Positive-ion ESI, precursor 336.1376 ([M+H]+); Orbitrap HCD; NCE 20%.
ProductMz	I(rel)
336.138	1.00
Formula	C16H21N3O3S
Groups	sulfonamide; benzene ring; piperidine
Smiles	CC(C)c1nnc(C2CCN(S(=O)(=O)c3ccccc3)CC2)o1
